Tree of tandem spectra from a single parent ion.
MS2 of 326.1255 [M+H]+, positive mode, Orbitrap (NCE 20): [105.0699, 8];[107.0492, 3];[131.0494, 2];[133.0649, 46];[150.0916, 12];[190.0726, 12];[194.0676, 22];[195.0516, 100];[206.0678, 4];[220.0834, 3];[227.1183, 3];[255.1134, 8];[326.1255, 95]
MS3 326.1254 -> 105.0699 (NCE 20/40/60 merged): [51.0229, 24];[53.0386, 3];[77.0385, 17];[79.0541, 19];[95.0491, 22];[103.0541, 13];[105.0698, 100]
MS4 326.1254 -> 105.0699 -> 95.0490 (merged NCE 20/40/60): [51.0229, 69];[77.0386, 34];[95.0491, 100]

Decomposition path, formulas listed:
C16H16N5O3+ -(C8H7N5O3)-> C8H9+
formula: C16H15N5O3
smiles: c1(OC2CN(C(=O)c3[nH]nc4c(=O)n(C)cnc34)C2)ccccc1
name: 6-methyl-3-(3-phenoxyazetidine-1-carbonyl)-1H,6H,7H-pyrazolo[4,3-d]pyrimidin-7-one
